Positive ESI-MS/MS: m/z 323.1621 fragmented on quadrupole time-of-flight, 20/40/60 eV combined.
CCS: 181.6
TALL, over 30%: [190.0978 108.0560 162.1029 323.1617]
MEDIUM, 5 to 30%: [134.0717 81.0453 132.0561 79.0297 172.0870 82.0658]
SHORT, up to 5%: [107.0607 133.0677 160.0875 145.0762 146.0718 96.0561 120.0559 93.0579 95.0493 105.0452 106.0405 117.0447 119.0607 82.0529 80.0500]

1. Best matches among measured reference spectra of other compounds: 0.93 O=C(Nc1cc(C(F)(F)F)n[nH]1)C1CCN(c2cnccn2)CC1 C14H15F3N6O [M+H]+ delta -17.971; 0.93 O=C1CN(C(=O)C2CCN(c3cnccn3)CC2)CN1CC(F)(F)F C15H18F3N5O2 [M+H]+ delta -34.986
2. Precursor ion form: [M+H]+
3. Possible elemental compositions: C15H27ClO5 (+0.4 ppm), C9H20ClFN10 (+1.0 ppm), C17H18N6O (+1.9 ppm); 39 CHNOPSFCl formulas within 10 ppm
4. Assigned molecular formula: C17H18N6O
5. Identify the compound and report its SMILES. O=C(Nc1ccc2[nH]ncc2c1)C1CCN(c2cnccn2)CC1
6. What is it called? N-(1H-indazol-5-yl)-1-(pyrazin-2-yl)piperidine-4-carboxamide
